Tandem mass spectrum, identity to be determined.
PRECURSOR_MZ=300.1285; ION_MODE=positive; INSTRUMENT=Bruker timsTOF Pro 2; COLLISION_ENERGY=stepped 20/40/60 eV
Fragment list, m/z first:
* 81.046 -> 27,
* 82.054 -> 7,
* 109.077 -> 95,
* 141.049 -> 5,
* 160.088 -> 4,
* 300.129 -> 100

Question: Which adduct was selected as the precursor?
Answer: [M+H]+
Question: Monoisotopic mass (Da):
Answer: 299.1205
Question: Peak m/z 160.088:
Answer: C9H10N3+
Question: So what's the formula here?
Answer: C15H17N5S
Question: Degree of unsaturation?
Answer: 10
Question: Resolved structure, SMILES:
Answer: CCn1ccnc1CSc1nnc(-c2ccc(C)cc2)[nH]1
